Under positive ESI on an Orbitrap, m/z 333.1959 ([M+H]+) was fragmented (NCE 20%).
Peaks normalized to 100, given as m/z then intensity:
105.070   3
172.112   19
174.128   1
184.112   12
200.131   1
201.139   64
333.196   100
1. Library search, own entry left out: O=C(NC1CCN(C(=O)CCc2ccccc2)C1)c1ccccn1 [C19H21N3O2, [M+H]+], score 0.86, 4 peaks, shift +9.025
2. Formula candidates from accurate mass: C22H24N2O (-0.7 ppm), C14H28N4O3S (+1.2 ppm), C19H25FN2O2 (-4.2 ppm), C10H27F2N6O2P (-4.5 ppm), C11H26F2N4O5 (+4.5 ppm); 12 CHNOPSFCl formulas within 5 ppm
3. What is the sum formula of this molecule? C22H24N2O
4. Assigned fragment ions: 201.139 C13H17N2+; 184.112 C13H14N+; 172.112 C12H14N+; 105.070 C8H9+
5. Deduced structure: c12cn(CC)c3cccc(c13)CN(C(=O)Cc1ccccc1C)CC2
6. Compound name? 1-(1-ETHYL-1,3,4,6-TETRAHYDRO-5H-AZEPINO[5,4,3-CD]INDOL-5-YL)-2-(2-METHYLPHENYL)-1-ETHANONE
